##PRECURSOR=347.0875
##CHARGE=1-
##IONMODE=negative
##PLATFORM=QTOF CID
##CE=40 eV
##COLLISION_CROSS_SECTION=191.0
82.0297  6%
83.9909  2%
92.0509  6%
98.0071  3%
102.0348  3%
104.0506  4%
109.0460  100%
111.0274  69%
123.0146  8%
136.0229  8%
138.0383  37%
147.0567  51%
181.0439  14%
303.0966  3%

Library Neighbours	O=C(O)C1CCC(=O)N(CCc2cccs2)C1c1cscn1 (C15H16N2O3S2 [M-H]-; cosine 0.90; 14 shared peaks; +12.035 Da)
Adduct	[M-H]-
Candidate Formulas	C17H17FN2O3S (+1.1 ppm), C10H25N2O5PS2 (+1.5 ppm), C14H15F3N2O5 (+4.2 ppm), C12H26ClO5PS (+5.9 ppm), C12H15F3N6OS (-9.3 ppm); 109 CHNOPSFCl formulas within 10 ppm
Formula	C17H17FN2O3S
Fragments	303.0966 C16H16FN2OS-, 181.0439 C8H9N2OS-, 138.0383 C7H8NS-, 136.0229 C7H6NS-, 123.0146 C6H5NS-, 109.0460 C7H6F-, 82.0297 C4H4NO-
Groups	carboxylic acid, lactam, benzene ring, thiazole, aryl fluoride
Smiles	O=C(O)C1CCC(=O)N(CCc2cccc(F)c2)C1c1cscn1
